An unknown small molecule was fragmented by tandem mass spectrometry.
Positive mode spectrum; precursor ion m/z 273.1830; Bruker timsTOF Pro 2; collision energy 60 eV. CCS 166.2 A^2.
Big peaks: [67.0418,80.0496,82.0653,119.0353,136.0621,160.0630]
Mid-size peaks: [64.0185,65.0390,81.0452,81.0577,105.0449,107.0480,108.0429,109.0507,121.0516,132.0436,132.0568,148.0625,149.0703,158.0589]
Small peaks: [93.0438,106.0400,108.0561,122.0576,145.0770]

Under [M+H]+, neutral M equals 273.1830 - 1.0073 = 272.1757 Da.
10 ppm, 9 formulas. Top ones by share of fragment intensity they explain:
C11H21FN6O -1.3 ppm, 56%
C14H20N6 +2.9 ppm, 100%
C13H24N2O4 +7.8 ppm, 71%
Since C14H20N6 explains more fragment intensity than any rival, it was chosen (+2.9 ppm, RDBE 8).
My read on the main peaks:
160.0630 C7H6N5+, loss of C7H15N
149.0703 C6H7N5+, loss of C8H14N
148.0625 C6H6N5+, loss of C8H15N
132.0436 C6H4N4+, loss of C8H17N2
119.0353 C5H3N4+, loss of C9H18N2
82.0653 C5H8N+, loss of C9H13N5
81.0577 C5H7N+, loss of C9H14N5
80.0496 C5H6N+, loss of C9H15N5
67.0418 C4H5N+, loss of C10H16N5
Substructures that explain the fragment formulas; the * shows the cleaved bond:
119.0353 *c1ncnc2c1cnn2*
81.0577 *N1CC2CC2(*)C1
80.0496 *N1CC2CC2(*)C1
Identity: rac-(1R,5S)-3-{1-tert-butyl-1H-pyrazolo[3,4-d]pyrimidin-4-yl}-3-azabicyclo[3.1.0]hexan-1-amine, C14H20N6, structure CC(C)(C)n1ncc2c(N3CC4CC4(N)C3)ncnc21.
